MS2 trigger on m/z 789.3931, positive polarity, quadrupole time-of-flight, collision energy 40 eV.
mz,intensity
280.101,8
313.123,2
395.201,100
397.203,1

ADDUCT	[2M+H]+
FORMULA	C20H30N2O4S
FRAGMENTS	280.101 C14H18NO3S+
SMILES	CC1CN(C(=O)c2ccc(S(=O)(=O)N(C)C3CCCCC3)cc2)CCCO1
